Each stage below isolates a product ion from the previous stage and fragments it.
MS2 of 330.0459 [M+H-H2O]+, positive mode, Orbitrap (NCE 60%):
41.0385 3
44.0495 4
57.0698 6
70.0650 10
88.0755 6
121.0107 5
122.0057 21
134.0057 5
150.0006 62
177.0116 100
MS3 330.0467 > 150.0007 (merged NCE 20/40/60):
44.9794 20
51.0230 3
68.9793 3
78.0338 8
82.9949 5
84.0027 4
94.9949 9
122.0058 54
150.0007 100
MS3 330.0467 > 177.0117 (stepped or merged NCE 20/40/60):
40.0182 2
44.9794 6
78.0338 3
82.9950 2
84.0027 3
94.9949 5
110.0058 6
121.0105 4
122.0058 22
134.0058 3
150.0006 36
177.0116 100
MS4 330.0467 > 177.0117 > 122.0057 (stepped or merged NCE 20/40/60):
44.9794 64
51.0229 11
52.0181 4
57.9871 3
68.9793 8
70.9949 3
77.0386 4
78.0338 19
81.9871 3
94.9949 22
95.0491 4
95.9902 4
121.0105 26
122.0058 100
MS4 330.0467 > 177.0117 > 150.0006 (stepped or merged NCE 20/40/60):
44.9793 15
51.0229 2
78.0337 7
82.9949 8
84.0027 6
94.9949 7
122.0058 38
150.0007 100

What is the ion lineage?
C16H13ClN3OS+ -(C8H8ClN)-> C8H5N2OS+ -(C2HNO)-> C6H4NS+
C16H13ClN3OS+ -(C8H8ClN)-> C8H5N2OS+ -(CHN)-> C7H4NOS+
Which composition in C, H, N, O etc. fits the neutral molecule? C16H14ClN3O2S. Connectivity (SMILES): O=C(NCC(O)c1cccc(Cl)c1)c1cn[nH]c1-c1ccsc1.
